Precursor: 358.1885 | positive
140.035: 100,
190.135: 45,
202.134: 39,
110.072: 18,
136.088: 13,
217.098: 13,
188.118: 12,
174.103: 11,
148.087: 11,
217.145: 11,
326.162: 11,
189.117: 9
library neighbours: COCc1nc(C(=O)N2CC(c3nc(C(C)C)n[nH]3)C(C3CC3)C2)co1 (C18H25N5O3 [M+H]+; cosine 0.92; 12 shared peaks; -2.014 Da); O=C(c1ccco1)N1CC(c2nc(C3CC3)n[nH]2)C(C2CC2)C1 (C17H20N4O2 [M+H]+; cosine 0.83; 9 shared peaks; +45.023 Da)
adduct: [M+H]+
formula: C18H23N5O3
fragments: 202.134 C12H16N3+; 190.135 C11H16N3+; 140.035 C6H6NO3+; 136.088 C7H10N3+; 110.072 C5H8N3+
rdbe: 10
smiles: COCc1nc(C(=O)N2CC(c3nc(C4CC4)n[nH]3)C(C3CC3)C2)co1
instrument: Bruker timsTOF Pro 2
collision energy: 40 eV
ccs: 185.3
